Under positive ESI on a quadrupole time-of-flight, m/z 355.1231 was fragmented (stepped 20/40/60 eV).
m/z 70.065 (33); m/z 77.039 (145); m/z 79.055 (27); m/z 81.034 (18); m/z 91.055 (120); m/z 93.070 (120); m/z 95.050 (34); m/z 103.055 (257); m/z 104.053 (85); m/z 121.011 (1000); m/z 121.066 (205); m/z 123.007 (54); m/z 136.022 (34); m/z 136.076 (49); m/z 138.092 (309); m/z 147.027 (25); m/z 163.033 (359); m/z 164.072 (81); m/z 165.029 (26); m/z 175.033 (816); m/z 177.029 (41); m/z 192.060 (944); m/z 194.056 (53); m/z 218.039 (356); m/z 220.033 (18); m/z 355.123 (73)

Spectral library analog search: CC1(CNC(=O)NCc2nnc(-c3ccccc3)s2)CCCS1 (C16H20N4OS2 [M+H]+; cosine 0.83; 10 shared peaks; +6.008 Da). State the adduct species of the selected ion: [M+H]+. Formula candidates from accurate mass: C10H20ClFN8OS (+1.4 ppm), C18H18N4O2S (+2.2 ppm), C20H16F2N2O2 (-6.1 ppm); 95 CHNOPSFCl formulas within 10 ppm. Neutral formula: C18H18N4O2S. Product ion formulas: 218.039 C10H8N3OS+, 192.060 C9H10N3S+, 175.033 C9H7N2S+, 163.033 C8H7N2S+, 138.092 C8H12NO+. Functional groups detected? urea, benzene ring, pyrrolidine, furan. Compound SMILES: O=C(NCc1nnc(-c2ccccc2)s1)N1CCCC1c1ccco1.
